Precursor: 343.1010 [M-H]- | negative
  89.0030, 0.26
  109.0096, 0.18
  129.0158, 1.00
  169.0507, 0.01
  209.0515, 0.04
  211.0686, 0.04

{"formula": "C17H14F2N4O2", "precursor_ion": "C17H13F2N4O2-", "fragments": "129.0158 C6H3F2O-; 109.0096 C6H2FO-; 89.0030 C6HO-", "groups": "amide; benzene ring; aryl fluoride", "smiles": "Cn1cnnc1-c1ccccc1NC(=O)COc1ccc(F)cc1F", "instrument": "Bruker timsTOF Pro 2", "collision_energy": "60 eV", "ccs": "173.3"}
